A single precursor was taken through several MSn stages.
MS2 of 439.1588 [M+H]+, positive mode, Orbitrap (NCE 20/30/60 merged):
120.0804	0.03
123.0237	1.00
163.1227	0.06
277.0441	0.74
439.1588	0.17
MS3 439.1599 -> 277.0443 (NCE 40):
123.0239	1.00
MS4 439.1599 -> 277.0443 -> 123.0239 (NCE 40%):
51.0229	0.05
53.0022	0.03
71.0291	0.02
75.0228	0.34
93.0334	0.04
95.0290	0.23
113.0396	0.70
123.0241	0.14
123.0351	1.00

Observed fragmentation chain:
C23H24FN4O2S+ -(C10H14N2)-> C13H10FN2O2S+ -(C6H6N2OS)-> C7H4FO+
MolecularFormula: C23H23FN4O2S. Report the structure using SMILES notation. O=C(Nc1nc(CCC(=O)N2CCN(c3ccccc3)CC2)cs1)c1ccc(F)cc1.
